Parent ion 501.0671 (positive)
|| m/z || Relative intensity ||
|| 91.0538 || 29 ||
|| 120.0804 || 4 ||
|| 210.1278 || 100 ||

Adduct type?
[M+H]+
Provide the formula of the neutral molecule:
C23H21IN2O3
Formula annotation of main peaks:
210.1278 C15H16N+, 120.0804 C8H10N+, 91.0538 C7H7+
Sum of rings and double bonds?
14
SMILES:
O=C(O)c1cc(I)ccc1NC(=O)C(Cc1ccccc1)NCc1ccccc1
MS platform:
Orbitrap ID-X
Collision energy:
NCE 30
